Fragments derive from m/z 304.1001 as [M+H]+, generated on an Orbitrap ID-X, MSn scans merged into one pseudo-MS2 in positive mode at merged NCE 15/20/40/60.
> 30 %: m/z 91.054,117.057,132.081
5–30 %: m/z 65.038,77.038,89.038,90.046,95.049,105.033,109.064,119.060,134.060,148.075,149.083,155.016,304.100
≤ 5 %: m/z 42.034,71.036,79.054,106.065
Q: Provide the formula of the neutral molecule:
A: C16H17NO3S
Q: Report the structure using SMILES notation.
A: Cc1ccc(S(=O)(=O)N(C)CC(=O)c2ccccc2)cc1
